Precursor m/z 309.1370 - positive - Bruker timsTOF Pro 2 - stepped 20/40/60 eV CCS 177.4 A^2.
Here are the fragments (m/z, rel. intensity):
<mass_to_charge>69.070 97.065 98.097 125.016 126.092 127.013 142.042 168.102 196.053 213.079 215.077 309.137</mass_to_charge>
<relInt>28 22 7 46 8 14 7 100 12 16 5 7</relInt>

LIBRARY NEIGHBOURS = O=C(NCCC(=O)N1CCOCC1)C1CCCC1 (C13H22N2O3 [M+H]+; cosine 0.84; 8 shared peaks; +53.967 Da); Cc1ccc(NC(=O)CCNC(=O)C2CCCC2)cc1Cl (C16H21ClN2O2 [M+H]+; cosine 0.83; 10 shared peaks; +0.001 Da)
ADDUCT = [M+H]+
NEUTRAL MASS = 308.1292
FORMULA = C16H21ClN2O2
PRECURSOR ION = C16H22ClN2O2+
FRAGMENTS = 213.079 C10H14ClN2O+; 168.102 C9H14NO2+; 125.016 C7H6Cl+; 97.065 C6H9O+; 69.070 C5H9+
SMILES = C1CCC(C(=O)NCCC(=O)NCc2ccccc2Cl)C1
